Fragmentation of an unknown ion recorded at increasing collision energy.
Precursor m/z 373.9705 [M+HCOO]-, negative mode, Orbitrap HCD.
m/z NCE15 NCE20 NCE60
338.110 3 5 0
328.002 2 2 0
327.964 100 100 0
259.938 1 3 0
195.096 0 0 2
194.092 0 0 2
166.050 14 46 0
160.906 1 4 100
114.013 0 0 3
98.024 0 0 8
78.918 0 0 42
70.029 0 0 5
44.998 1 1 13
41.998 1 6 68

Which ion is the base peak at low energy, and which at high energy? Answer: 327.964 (C12H11BrNO3S-) and 160.906 (C4H2BrS-), respectively.
{"formula": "C12H12BrNO3S", "smiles": "CC(O)(CNC(=O)c1cc(Br)cs1)c1ccco1"}
